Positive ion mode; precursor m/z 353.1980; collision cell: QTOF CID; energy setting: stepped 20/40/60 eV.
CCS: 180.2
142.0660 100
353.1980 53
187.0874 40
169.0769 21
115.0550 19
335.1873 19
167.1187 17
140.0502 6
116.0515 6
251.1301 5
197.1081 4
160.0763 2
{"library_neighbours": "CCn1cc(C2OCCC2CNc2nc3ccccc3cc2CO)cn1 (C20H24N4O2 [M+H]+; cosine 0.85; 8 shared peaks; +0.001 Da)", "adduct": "[M+H]+", "formula": "C20H24N4O2", "fragments": "187.0874 C11H11N2O+; 169.0769 C11H9N2+; 142.0660 C10H8N+", "groups": "alcohol; benzene ring; pyridine; pyrazole", "smiles": "Cn1nccc1C1OCCCC1CNc1nc2ccccc2cc1CO"}
